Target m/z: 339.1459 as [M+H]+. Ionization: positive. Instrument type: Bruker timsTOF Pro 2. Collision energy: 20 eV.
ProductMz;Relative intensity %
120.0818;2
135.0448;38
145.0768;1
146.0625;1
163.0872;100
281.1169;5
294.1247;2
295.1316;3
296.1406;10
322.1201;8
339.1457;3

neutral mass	338.1379
candidate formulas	C18H18N4O3 (+2.2 ppm), C13H18F4N4O2 (+6.0 ppm), C15H24F2O4S (+6.8 ppm), C16H17F3N4O (+9.4 ppm); 53 CHNOPSFCl formulas within 10 ppm
formula	C18H18N4O3
smiles	COc1ccc(-c2nc(CNc3ccc(C(N)=O)c(C)c3)no2)cc1
